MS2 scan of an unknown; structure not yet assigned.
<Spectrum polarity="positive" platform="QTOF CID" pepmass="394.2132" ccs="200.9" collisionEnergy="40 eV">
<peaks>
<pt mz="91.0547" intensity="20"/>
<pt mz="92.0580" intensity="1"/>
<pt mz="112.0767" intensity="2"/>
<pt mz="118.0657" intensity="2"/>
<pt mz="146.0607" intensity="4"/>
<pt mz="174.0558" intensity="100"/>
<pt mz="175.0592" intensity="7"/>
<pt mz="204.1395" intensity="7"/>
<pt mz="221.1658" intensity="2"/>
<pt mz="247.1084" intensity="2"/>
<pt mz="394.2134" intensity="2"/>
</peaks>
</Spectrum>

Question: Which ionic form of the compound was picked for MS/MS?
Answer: [M+H]+
Question: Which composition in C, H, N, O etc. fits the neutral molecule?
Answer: C23H27N3O3
Question: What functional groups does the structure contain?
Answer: amide; lactam; tertiary amine; benzene ring
Question: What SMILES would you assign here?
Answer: C1CCN(Cc2ccccc2)CC(CNC(=O)c2ccc3c(c2)CCC(=O)N3)O1
